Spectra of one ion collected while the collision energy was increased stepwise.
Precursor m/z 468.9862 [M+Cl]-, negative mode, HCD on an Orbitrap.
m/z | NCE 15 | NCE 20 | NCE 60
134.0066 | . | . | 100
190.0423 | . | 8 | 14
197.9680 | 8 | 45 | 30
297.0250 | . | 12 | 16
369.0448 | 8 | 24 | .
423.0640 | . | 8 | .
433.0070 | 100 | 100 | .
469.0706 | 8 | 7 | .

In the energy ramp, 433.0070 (C19H14ClN2O4S2-) starts as the base peak and 134.0066 (C7H4NS-) ends as it.
For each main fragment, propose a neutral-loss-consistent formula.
433.0070 C19H14ClN2O4S2-; 197.9680 C7H4NO2S2-; 190.0423 C11H9ClN-; 134.0066 C7H4NS-
Formula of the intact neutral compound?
C19H15ClN2O4S2
Suggested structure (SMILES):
c1nc2ccc(S(=O)(=O)n3c(CCCC(=O)O)cc4cc(Cl)ccc43)cc2s1
Putative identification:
Lanifibranor
